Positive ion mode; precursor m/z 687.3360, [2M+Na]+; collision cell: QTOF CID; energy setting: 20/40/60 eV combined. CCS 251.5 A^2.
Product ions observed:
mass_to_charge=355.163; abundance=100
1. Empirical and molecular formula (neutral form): C18H24N2O4
2. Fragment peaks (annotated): 355.163 C18H24N2NaO4+
3. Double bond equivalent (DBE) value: 8
